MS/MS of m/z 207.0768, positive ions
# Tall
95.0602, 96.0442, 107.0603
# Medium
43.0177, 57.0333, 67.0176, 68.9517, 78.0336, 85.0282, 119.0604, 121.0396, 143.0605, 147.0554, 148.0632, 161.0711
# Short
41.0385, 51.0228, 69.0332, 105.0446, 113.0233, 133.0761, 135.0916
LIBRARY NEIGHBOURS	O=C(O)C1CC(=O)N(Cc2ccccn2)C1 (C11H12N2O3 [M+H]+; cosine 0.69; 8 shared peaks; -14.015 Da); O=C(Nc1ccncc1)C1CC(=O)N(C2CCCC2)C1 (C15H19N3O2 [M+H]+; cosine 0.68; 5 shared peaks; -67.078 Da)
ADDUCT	[M+H]+
NEUTRAL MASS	206.0691
CANDIDATE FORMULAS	C10H10N2O3 (+1.9 ppm), C8H12F2N2S (+2.9 ppm), C7H11FN2O4 (-3.7 ppm)
FORMULA	C10H10N2O3
FRAGMENTS	147.0554 C8H7N2O+; 121.0396 C6H5N2O+; 119.0604 C7H7N2+; 107.0603 C6H7N2+; 96.0442 C5H6NO+; 95.0602 C5H7N2+; 85.0282 C4H5O2+; 78.0336 C5H4N+
GROUPS	carboxylic acid
SMILES	CC1(C(=O)O)CC(=O)N=C2C=CC=CN21
INSTRUMENT	Orbitrap ID-X
COLLISION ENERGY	60% (normalized)
